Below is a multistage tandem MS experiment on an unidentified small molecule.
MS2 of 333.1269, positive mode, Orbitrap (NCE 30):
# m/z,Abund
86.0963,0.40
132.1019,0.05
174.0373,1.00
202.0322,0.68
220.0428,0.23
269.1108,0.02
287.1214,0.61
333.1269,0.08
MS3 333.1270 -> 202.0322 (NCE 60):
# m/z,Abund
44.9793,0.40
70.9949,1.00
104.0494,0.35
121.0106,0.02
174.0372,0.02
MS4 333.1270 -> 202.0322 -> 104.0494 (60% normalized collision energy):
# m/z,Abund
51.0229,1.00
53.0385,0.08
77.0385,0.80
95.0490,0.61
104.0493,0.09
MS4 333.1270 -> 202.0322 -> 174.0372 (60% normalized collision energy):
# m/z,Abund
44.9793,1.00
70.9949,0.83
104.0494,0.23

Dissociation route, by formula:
C17H21N2O3S+ -(C6H13NO2)-> C11H8NOS+ -(C4H2OS)-> C7H6N+
C17H21N2O3S+ -(C6H13NO2)-> C11H8NOS+ -(CO)-> C10H8NS+
ADDUCT: [M+H]+
FORMULA: C17H20N2O3S
SMILES: C(C(C)C)C(NC(=O)Cc1csc(-c2ccccc2)n1)C(=O)O
